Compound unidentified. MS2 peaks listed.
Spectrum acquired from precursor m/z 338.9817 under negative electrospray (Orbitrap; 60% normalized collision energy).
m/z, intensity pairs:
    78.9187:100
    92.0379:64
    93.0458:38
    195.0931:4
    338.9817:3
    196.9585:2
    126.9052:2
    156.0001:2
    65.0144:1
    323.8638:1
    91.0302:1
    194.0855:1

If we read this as [M-H]-, the neutral should be 338.9817 + 1.0073 = 339.9890 Da.
Elemental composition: C13H13BrN2O2S, +2.5 ppm, RDBE 8.
Sub-formulas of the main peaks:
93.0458 C5H5N2-, loss of C8H7BrO2S
92.0379 C5H4N2-, loss of C8H8BrO2S
78.9187 Br-, loss of C13H12N2O2S; bromide
Substructures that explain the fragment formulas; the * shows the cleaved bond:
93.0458 *Nc1ccncc1
92.0379 *Nc1ccncc1
Assigned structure Cc1cc(Br)c(S(=O)(=O)Nc2ccncc2)cc1C; molecular formula C13H13BrN2O2S.
